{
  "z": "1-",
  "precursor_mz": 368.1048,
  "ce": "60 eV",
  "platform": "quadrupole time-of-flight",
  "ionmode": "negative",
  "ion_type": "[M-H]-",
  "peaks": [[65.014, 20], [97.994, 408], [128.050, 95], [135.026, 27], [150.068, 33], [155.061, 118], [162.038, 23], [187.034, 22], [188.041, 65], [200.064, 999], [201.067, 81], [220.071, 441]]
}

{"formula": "C17H18F3N3OS", "groups": "urea; benzene ring; piperidine; thiazole; trifluoromethyl", "smiles": "O=C(Nc1ncc(Cc2ccccc2)s1)N1CCCC(C(F)(F)F)C1"}
